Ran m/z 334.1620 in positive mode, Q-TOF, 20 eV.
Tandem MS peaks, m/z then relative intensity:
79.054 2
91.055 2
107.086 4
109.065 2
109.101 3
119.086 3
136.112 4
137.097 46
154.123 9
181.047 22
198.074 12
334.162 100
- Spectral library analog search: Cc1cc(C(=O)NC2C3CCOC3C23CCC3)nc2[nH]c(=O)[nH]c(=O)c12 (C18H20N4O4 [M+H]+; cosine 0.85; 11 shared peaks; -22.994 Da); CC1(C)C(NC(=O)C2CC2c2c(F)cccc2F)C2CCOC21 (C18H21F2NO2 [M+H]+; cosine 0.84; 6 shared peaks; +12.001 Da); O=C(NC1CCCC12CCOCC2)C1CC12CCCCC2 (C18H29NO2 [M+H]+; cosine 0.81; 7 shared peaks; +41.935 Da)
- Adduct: [M+H]+
- Possible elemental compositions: C14H19N7O3 (-0.6 ppm), C22H23NS (-1.2 ppm), C19H21F2NO2 (+2.1 ppm), C14H19F4N5 (-8.8 ppm); 40 CHNOPSFCl formulas within 10 ppm
- Neutral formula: C19H21F2NO2
- Top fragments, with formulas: 198.074 C10H10F2NO+; 181.047 C10H7F2O+; 154.123 C9H16NO+; 136.112 C9H14N+; 107.086 C8H11+
- Diagnostic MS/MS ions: 91.055 = benzyl/tropylium
- SMILES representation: O=C(NC1C2CCOC2C12CCC2)C1CC1c1cccc(F)c1F
